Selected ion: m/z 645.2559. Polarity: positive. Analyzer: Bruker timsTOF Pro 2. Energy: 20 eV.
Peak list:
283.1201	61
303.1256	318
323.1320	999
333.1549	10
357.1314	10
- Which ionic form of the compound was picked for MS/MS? [2M+H]+
- Major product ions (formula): 303.1256 C15H16FN4O2+
- MolecularFormula: C15H16F2N4O2
- Rings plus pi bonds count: 9
- Substructures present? amide; benzene ring; pyrazole
- SMILES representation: CC(=O)Nc1cc(C(=O)Nc2cnn(C)c2C(F)F)ccc1C
